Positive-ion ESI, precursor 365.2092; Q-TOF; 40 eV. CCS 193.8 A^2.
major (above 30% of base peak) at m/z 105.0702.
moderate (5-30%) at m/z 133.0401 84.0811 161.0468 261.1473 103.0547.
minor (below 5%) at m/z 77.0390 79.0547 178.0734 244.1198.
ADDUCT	[M+H]+
FORMULA	C20H24N6O
SMILES	CC(c1ccccc1)N1CCC(NC(=O)c2cnc3c(c2)nnn3C)CC1
